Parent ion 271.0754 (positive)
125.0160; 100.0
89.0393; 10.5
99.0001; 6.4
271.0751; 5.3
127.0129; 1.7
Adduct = [M+H]+
Candidate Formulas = C14H11ClN4 (+3.3 ppm), C10H16ClFO5 (+4.1 ppm), C8H12F2N2O6 (+6.6 ppm), C12H15O5P (+8.9 ppm); 38 CHNOPSFCl formulas within 10 ppm
Formula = C14H11ClN4
Smiles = Clc1ccc(Cn2ccnc2-c2cnccn2)cc1
Instrument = Bruker timsTOF Pro 2
Collision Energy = 20/40/60 eV combined
Ccs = 159.7
